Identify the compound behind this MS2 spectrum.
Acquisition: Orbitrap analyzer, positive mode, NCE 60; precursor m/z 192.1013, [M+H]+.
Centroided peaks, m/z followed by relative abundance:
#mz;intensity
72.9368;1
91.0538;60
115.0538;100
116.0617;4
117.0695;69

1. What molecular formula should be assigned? C11H13NO2
2. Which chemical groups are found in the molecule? carboxylic acid; secondary amine; benzene ring
3. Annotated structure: O=C(O)CNC1Cc2ccccc2C1
